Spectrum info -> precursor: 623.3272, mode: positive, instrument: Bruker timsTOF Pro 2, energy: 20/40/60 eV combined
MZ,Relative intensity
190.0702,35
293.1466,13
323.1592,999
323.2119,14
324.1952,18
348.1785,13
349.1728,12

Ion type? [2M+Na]+. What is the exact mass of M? 300.1699. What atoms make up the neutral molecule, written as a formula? C15H20N6O. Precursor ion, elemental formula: C30H40N12NaO2+. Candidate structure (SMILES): CC1c2ccccc2CN1C(=O)NCc1nnc(N(C)C)[nH]1. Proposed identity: (1R)-N-{[5-(dimethylamino)-4H-1,2,4-triazol-3-yl]methyl}-1-methyl-2,3-dihydro-1H-isoindole-2-carboxamide.
